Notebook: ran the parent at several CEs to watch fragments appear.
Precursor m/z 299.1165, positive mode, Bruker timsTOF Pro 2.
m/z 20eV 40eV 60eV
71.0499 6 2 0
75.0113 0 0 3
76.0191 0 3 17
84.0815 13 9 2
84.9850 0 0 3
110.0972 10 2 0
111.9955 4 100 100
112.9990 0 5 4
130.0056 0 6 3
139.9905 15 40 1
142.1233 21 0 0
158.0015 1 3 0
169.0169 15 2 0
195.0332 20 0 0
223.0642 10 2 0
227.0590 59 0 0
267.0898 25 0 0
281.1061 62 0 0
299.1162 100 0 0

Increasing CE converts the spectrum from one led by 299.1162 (C14H20ClN2O3+) to one led by 111.9955 (C5H3ClN+).
Ionized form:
[M+H]+
What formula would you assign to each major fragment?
281.1061 C14H18ClN2O2+, 267.0898 C13H16ClN2O2+, 227.0590 C10H12ClN2O2+, 223.0642 C11H12ClN2O+, 195.0332 C9H8ClN2O+, 169.0169 C7H6ClN2O+, 142.1233 C8H16NO+, 139.9905 C6H3ClNO+
Formula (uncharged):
C14H19ClN2O3
Elucidated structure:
COCC1CN(C(=O)c2ccc(Cl)cn2)CC(C)(C)O1
Exam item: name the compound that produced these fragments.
4-(5-chloropyridine-2-carbonyl)-6-(methoxymethyl)-2,2-dimethylmorpholine
